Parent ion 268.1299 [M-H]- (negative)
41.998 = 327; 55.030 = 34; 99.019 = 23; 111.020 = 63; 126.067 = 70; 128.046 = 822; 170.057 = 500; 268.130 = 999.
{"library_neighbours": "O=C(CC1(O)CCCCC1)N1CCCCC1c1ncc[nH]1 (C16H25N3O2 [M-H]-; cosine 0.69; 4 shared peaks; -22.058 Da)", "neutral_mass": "269.1376", "formula": "C12H19N3O4", "smiles": "O=C(CC1(O)CCCCC1)NCCc1nc(=O)o[nH]1", "name": "2-(1-hydroxycyclohexyl)-N-[2-(5-oxo-2,5-dihydro-1,2,4-oxadiazol-3-yl)ethyl]acetamide", "instrument": "Orbitrap ID-X", "collision_energy": "NCE 20/30/60 merged"}
